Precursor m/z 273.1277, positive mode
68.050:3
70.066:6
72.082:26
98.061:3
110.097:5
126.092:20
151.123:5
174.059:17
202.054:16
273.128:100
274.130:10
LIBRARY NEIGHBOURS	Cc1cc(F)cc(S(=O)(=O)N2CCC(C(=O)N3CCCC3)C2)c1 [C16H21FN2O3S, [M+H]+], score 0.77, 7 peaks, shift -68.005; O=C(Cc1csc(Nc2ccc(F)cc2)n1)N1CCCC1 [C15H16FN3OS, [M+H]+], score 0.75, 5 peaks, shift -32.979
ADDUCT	[M+H]+
CANDIDATE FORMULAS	C9H21FN2O4S (-0.7 ppm), C12H20N2O3S (+3.5 ppm), C10H22F2N2S2 (+4.3 ppm), C14H18F2O3 (-7.3 ppm); 26 CHNOPSFCl formulas within 10 ppm
FORMULA	C12H20N2O3S
FRAGMENTS	202.054 C8H12NO3S+, 174.059 C7H12NO2S+, 126.092 C7H12NO+, 72.082 C4H10N+, 70.066 C4H8N+
DIAGNOSTIC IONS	70.066 = pyrrolinium (proline/pyrrolidine immonium)
SMILES	O=C(C1CCN(S(=O)(=O)C2CC2)C1)N1CCCC1
INSTRUMENT	Bruker timsTOF Pro 2
COLLISION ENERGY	stepped 20/40/60 eV
CCS	159.3
